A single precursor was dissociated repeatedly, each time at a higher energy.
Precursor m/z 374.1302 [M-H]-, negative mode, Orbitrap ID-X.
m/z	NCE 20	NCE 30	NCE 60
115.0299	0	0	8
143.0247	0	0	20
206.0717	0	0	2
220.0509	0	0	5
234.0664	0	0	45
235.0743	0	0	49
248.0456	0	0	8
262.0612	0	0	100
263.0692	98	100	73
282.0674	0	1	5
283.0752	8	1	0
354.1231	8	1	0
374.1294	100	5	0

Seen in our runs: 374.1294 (C22H17FN3O2-) tops the low-energy scan, 262.0612 (C15H8N3O2-) tops the high-energy scan.
Fragments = 263.0692 C15H9N3O2-, 262.0612 C15H8N3O2-, 234.0664 C14H8N3O-, 143.0247 C8H3N2O-
Formula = C22H18FN3O2
Class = Organoheterocyclic compounds > Diazanaphthalenes > Benzodiazines
Smiles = c1ccc(COc2ccc3c(Nc4cc(O)c(C)cc4F)ncnc3c2)cc1
